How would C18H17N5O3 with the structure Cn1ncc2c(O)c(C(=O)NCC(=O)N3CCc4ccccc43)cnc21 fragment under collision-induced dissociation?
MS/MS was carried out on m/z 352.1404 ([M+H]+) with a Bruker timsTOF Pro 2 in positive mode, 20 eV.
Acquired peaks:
dominant, >30%:
205.073	233.068
intermediate, 5-30%:
120.081	176.046
minor, <5%:
177.103
